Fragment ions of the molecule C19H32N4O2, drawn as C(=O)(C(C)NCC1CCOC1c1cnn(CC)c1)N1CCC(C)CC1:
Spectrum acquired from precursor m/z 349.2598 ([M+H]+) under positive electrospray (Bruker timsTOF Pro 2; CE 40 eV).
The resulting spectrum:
Big peaks (30-100%): [112.112 [C7H14N+]]
Mid-size peaks (5-30%): [98.096 [C6H12N+]; 183.150 [C10H19N2O+]]
Small peaks (0-5%): [165.103 [C9H13N2O+]; 167.119 [C9H15N2O+]]
Ion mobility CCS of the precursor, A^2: 191.6
